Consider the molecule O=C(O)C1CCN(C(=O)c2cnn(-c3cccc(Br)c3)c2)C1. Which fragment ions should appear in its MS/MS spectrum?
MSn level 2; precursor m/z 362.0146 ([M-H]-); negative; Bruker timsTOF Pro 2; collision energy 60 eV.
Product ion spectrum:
(78.921;10)
(106.043;10)
(107.051;100)
CCS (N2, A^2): 184.6
